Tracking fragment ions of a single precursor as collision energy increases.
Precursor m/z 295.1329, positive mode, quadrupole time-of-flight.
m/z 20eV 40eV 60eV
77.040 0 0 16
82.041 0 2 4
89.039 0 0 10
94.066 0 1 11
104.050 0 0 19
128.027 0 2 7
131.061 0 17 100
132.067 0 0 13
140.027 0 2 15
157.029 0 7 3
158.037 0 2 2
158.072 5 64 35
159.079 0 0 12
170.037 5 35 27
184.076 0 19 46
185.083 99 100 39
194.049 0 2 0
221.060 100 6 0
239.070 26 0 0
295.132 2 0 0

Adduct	[M+H]+
Fragments	239.070 C10H12ClN4O+, 221.060 C10H10ClN4+, 185.083 C10H9N4+, 170.037 C8H9ClNO+, 140.027 C7H7ClN+, 104.050 C7H6N+, 94.066 C6H8N+, 77.040 C6H5+
Formula	C14H19ClN4O
Name	(3-{[(1-tert-butyl-1H-1,2,4-triazol-5-yl)methyl]amino}-4-chlorophenyl)methanol
Smiles	CC(C)(C)n1ncnc1CNc1cc(CO)ccc1Cl
